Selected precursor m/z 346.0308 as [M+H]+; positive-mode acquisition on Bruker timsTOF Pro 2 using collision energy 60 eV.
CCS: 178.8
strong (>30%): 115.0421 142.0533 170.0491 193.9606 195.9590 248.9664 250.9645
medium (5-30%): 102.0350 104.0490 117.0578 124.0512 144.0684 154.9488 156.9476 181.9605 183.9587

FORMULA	C14H12BrN5O
GROUPS	amide; benzene ring; imidazole; pyrazole; aryl bromide
SMILES	c1cc(NC(=O)c2cn(-c3ccc(Br)cc3)cn2)n(C)n1
